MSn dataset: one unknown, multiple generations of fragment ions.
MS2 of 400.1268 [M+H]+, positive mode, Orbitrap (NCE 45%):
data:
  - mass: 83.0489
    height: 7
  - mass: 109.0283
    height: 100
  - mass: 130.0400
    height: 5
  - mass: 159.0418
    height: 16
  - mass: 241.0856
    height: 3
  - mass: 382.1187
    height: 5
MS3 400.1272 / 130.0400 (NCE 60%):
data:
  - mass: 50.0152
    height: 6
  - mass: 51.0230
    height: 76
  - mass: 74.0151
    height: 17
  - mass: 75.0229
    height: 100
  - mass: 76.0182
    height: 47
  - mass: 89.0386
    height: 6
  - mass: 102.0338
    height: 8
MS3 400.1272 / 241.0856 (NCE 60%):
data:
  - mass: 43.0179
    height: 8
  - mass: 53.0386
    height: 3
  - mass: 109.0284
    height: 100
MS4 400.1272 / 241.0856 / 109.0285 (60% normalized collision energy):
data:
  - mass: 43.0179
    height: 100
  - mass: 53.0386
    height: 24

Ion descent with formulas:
C21H17F3N3O2+, minus C14H13F3O2 gives C7H4N3+
C21H17F3N3O2+, minus C8H6F3 gives C13H11N3O2+, minus C7H6N3 gives C6H5O2+
Formula: C21H16F3N3O2
Smiles: Cc1occc1C(=O)Nc1nn(Cc2ccc(C(F)(F)F)cc2)c2ccccc12
Name: NP-G2-044
